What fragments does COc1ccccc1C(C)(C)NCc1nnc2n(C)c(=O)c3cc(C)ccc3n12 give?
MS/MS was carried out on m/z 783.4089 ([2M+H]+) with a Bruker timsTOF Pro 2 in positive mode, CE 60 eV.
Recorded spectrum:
strong (>30%): 244.119 [C12H14N5O+] 227.092 [C12H11N4O+] 149.097 [C10H13O+]
medium (5-30%): 228.082 215.094 [C11H11N4O+] 121.066
Ion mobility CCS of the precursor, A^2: 269.1
